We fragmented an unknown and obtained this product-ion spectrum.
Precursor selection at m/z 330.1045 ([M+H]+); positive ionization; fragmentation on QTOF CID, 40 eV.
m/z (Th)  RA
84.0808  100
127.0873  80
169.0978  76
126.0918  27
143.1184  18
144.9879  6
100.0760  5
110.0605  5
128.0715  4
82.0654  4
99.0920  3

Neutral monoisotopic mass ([M+H]+): 330.1045 - 1.0073 = 329.0972 Da
Candidates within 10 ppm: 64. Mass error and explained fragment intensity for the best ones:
C10H21FN3O4PS -0.7 ppm, 100%
C14H20ClN3O2S +2.3 ppm, 100%
C13H20N3O3PS +2.8 ppm, 100%
C14H20ClN3O2S and C13H20N3O3PS explain the fragments about equally well. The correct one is C14H20ClN3O2S (+2.3 ppm, RDBE 6).
Fragment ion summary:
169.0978 C8H13N2O2+, loss of C6H8ClNS
144.9879 C6H6ClS+, loss of C8H15N3O2
143.1184 C7H15N2O+, loss of C7H6ClNOS
127.0873 C6H11N2O+, loss of C8H10ClNOS
126.0918 C7H12NO+, loss of C7H9ClN2OS
110.0605 C6H8NO+, loss of C8H13ClN2OS
100.0760 C5H10NO+, loss of C9H11ClN2OS
84.0808 C5H10N+, loss of C9H11ClN2O2S; tetrahydropyridinium (piperidine type)
82.0654 C5H8N+, loss of C9H13ClN2O2S
Structural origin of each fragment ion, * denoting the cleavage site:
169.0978 *C(=O)N1CCCC(NC(C)=O)C1
144.9879 *CCc1ccc(Cl)s1
143.1184 *N1CCCC(NC(C)=O)C1
126.0918 *CCCC(C*)NC(C)=O
Thus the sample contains N-[2-(5-chlorothiophen-2-yl)ethyl]-3-acetamidopiperidine-1-carboxamide (C14H20ClN3O2S), drawn as CC(=O)NC1CCCN(C(=O)NCCc2ccc(Cl)s2)C1.
Alternative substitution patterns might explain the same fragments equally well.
